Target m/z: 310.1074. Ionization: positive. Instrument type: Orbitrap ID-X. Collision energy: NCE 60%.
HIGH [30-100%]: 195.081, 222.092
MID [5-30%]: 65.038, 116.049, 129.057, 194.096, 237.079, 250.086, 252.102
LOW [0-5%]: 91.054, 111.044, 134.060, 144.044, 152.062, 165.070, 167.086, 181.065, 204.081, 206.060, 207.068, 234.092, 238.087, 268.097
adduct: [M+H]+
formula: C18H15NO4
smiles: COC(=O)c1nc(C)c2cc(Oc3ccccc3)ccc2c1O
